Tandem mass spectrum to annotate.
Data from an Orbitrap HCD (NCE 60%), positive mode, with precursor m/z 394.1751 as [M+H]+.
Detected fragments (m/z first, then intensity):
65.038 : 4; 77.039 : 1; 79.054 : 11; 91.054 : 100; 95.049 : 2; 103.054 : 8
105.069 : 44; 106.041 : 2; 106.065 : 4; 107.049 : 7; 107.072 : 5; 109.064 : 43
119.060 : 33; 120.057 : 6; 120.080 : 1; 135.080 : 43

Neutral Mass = 393.1689
Precursor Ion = C22H24N3O4+
Fragments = 135.080 C9H11O+; 109.064 C7H9O+; 107.072 C7H9N+; 107.049 C7H7O+; 105.069 C8H9+; 103.054 C8H7+; 91.054 C7H7+; 79.054 C6H7+
Diagnostic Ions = 91.054 = benzyl/tropylium
Formula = C22H23N3O4
Rdbe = 13
Groups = amide; methoxy; benzene ring
Smiles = COc1ccccc1CCNC(=O)c1nn(-c2ccccc2C)c(=O)cc1OC
